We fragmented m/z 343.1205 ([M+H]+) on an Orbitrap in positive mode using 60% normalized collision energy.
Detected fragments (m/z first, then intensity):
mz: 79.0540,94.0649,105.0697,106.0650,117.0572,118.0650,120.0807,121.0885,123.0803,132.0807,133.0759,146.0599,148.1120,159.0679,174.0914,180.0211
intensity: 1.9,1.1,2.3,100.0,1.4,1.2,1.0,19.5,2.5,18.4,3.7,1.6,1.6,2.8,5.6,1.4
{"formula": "C19H19ClN2O2", "smiles": "c1(C)cc(Cl)ccc1N1C(=O)CC(Nc2ccc(CC)cc2)C1=O"}
